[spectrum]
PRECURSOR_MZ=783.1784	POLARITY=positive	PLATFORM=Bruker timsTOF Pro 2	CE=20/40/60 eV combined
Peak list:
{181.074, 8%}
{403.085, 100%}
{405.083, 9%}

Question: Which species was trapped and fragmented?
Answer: [2M+Na]+
Question: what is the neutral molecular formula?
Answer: C19H16N4O3S
Question: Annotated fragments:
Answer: 181.074 C10H10N2Na+
Question: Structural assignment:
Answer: Cc1ccccc1-n1ccnc1S(=O)(=O)Cc1noc(-c2ccccc2)n1
